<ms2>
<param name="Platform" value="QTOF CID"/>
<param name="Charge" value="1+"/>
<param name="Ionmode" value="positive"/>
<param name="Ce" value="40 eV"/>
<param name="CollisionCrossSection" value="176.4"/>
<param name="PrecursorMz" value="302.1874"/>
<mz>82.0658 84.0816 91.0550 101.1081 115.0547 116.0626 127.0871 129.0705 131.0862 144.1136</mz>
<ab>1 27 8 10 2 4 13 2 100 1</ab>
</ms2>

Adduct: [M+H]+
Fragments: 131.0862 C10H11+; 127.0871 C6H11N2O+; 101.1081 C5H13N2+; 91.0550 C7H7+; 84.0816 C5H10N+
Diagnostic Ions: 91.0550 = benzyl/tropylium; 84.0816 = tetrahydropyridinium (piperidine type)
Formula: C17H23N3O2
Rdbe: 8
Smiles: NC(=O)NC1CCN(C(=O)Cc2ccc3c(c2)CCC3)CC1
